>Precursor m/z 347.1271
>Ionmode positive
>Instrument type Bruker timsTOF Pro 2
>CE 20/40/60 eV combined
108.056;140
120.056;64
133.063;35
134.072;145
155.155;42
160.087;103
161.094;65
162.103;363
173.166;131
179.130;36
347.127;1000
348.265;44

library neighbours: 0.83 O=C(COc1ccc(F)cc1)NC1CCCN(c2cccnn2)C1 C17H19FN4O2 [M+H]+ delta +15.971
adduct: [M+H]+
formula: C17H19ClN4O2
fragments: 162.103 C9H12N3+; 134.072 C7H8N3+; 108.056 C5H6N3+
name: 2-(2-chlorophenoxy)-N-[1-(pyridazin-3-yl)piperidin-3-yl]acetamide
smiles: O=C(COc1ccccc1Cl)NC1CCCN(c2cccnn2)C1
